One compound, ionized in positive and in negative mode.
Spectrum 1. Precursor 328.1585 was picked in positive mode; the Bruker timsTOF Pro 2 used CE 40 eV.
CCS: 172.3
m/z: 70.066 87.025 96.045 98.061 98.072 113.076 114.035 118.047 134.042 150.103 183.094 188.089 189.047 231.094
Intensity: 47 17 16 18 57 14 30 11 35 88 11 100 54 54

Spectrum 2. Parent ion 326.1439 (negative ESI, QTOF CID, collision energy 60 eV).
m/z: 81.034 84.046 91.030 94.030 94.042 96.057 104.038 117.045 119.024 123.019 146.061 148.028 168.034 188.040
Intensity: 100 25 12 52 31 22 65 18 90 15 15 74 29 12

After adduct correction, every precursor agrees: 327.1512 from 328.1585 as [M+H]+, 327.1512 from 326.1439 as [M-H]-.
FORMULA: C14H19F2N5O2
FRAGMENTS: from the [M-H]- precursor, 119.024 C6H3N2O-, 94.042 C4H4N3-, 94.030 C5H4NO-, 84.046 C4H6NO-, 81.034 C5H5O-
SMILES: Cn1ccc(N2CCCC(NC(=O)NC3CC(F)(F)C3)C2=O)n1
NAME: 3-(3,3-difluorocyclobutyl)-1-[1-(1-methyl-1H-pyrazol-3-yl)-2-oxopiperidin-3-yl]urea
